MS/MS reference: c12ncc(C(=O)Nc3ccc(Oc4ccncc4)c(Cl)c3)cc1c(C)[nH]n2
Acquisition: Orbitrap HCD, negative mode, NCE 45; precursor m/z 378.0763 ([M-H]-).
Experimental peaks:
strong (>30%): 132.056 [C7H6N3-] 167.985 [C7H3ClNO2-] 245.012 [C12H6ClN2O2-] 300.041 [C14H9ClN4O2-]
medium (5-30%): 41.998 [CNO-] 146.035 [C7H4N3O-] 166.977 310.111 378.076 [C19H13ClN5O2-]
weak (<5%): 94.029 [C5H4NO-] 106.041 111.045 209.035 [C12H5N2O2-] 272.036 299.034 [C14H8ClN4O2-] 335.070
